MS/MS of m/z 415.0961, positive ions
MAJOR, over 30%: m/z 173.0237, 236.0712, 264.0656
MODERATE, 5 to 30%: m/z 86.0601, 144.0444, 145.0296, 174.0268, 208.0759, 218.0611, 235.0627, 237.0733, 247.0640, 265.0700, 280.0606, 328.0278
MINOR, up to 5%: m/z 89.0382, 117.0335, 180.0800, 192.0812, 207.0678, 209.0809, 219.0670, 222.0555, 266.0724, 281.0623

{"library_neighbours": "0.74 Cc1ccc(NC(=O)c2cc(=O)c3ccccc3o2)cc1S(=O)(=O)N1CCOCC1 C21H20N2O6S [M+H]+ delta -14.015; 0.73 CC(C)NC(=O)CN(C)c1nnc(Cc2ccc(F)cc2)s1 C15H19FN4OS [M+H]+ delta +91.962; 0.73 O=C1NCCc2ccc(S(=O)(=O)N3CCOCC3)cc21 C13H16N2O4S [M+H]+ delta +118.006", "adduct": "[M+H]+", "formula": "C20H18N2O6S", "smiles": "O=C(Nc1ccc(S(=O)(=O)N2CCOCC2)cc1)c1cc(=O)c2ccccc2o1", "instrument": "Bruker timsTOF Pro 2", "collision_energy": "40 eV", "ccs": "209.2"}
